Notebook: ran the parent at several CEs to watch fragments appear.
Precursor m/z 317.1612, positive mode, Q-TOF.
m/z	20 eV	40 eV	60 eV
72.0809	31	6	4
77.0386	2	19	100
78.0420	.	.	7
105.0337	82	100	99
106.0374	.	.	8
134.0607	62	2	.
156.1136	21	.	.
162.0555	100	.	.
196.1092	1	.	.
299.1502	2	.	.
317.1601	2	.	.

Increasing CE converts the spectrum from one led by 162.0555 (C9H8NO2+) to one led by 77.0386 (C6H5+).
Identify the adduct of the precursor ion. [M+H]+. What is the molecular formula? C16H20N4O3. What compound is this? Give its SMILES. Cc1noc(C(NC(=O)CNC(=O)c2ccccc2)C(C)C)n1.
